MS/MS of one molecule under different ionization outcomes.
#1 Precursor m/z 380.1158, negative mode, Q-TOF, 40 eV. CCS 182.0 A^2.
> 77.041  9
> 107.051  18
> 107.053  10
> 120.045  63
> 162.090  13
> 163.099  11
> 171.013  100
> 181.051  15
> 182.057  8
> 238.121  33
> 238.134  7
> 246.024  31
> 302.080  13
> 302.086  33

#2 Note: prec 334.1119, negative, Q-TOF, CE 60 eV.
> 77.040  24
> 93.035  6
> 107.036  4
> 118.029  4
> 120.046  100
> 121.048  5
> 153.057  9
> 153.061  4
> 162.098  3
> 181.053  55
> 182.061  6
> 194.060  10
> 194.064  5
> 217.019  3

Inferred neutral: 335.1176 from 380.1158 as [M+HCOO]-; 335.1192 from 334.1119 as [M-H]-
Q: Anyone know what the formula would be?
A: C17H21NO4S
Q: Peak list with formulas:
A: from the [M+HCOO]- precursor, 302.086 C16H16NO3S-, 246.024 C12H8NO3S-, 171.013 C7H7O3S-, 120.045 C7H6NO-, 107.051 C7H7O-
Q: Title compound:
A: N-(3-hydroxyphenyl)-2-methoxy-N-(2-methylpropyl)benzene-1-sulfonamide
Q: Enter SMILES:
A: COc1ccccc1S(=O)(=O)N(CC(C)C)c1cccc(O)c1
